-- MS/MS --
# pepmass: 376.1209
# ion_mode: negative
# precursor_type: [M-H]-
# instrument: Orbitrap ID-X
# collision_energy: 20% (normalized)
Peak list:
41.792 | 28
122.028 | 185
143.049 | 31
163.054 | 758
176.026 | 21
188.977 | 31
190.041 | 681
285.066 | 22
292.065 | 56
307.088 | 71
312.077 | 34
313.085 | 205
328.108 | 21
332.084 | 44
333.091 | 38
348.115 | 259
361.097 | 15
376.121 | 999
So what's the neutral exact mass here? 377.1288
Which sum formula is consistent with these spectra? C20H16FN5O2
Please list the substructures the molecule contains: amide; methoxy; benzene ring; aryl fluoride
Identify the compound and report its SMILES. Fc1ccc(NC(=O)c2ccc(OC)c3ccccc23)cc1-n1nnnc1C
